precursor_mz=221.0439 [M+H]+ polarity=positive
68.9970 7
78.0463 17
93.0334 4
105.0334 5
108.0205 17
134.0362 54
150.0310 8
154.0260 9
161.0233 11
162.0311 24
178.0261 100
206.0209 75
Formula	C11H8O5
Fragments	206.0209 C10H6O5+, 178.0261 C9H6O4+, 162.0311 C9H6O3+, 161.0233 C9H5O3+, 134.0362 C8H6O2+
Neutral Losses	CH3 (a methyl radical) to 206.0209
Name	5-METHOXY-4-OXO-4H-CHROMENE-2-CARBOXYLIC ACID
Smiles	COc1cccc2oc(C(=O)O)cc(=O)c12
Instrument	Orbitrap ID-X
Collision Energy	60% (normalized)
